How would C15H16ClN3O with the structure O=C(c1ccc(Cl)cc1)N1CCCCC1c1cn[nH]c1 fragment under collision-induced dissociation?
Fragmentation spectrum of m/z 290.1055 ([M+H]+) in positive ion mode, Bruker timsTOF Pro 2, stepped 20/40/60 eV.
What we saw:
74.016 2 C6H2+
75.023 6 C6H3+
81.045 3 C4H5N2+
111.000 45 C6H4Cl+
135.092 18 C8H11N2+
138.996 100 C7H4ClO+
222.068 11 C12H13ClNO+
